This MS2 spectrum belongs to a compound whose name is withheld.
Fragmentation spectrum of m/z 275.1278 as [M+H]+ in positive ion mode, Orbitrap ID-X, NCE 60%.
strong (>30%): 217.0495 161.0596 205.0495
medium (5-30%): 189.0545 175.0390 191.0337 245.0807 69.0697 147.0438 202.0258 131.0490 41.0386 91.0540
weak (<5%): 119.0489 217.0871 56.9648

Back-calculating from [M+H]+, 275.1278 - 1.0073 yields a neutral mass of 274.1205 Da.
Candidate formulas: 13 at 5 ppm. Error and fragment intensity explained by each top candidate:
C16H18O4 +0.1 ppm, 97%
C7H20FN4O4P -0.4 ppm, 95%
C14H20F2OS +0.8 ppm, 76%
C9H18N6O2S -2.4 ppm, 66%
Formula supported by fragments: C16H18O4, +0.1 ppm, RDBE 8.
Which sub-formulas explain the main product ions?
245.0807 C14H13O4+, loss of C2H6
217.0495 C12H9O4+, loss of C4H10
205.0495 C11H9O4+, loss of C5H10
191.0337 C10H7O4+, loss of C6H12
189.0545 C11H9O3+, loss of C5H10O
175.0390 C10H7O3+, loss of C6H12O
161.0596 C10H9O2+, loss of C6H10O2
Observed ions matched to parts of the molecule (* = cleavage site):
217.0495 *Cc1c(OC)cc2oc(=O)ccc2c1OC
205.0495 *c1c(OC)cc2oc(=O)ccc2c1OC
The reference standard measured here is Toddaculin, C16H18O4, COc1cc2oc(=O)ccc2c(OC)c1CC=C(C)C.
Natural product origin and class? Shikimates and Phenylpropanoids; Coumarins
Source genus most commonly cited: Toddalia
